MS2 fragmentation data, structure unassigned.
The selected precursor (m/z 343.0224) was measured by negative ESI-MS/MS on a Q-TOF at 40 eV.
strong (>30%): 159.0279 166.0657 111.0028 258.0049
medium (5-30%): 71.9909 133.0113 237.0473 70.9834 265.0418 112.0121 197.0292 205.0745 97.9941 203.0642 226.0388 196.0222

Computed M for [M-H]-: 343.0224 + 1.0073 = 344.0297
Within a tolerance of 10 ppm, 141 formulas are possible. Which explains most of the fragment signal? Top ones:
C9H18ClN4O2PS2 -0.2 ppm, 100%
C13H13FN2O4S2 -1.2 ppm, 100%
C8H14ClFN6O2S2 +1.3 ppm, 100%
C7H12F4N2O7S -1.3 ppm, 100%
C16H12N2O3S2 +2.2 ppm, 100%
Result: C16H12N2O3S2 (+2.2 ppm, RDBE 12). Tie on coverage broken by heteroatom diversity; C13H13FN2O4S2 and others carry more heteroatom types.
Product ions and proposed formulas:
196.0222 C12H6NS-, loss of C4H5NO3S
159.0279 C10H7S-, loss of C6H4N2O3S
111.0028 C4H3N2S-, loss of C12H8O3S
Rough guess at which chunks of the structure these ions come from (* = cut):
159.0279 *c1sccc1-c1ccccc1
111.0028 *NCc1nc(*)cs1
The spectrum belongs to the C16H12N2O3S2 compound O=C(O)c1csc(CNC(=O)c2sccc2-c2ccccc2)n1.
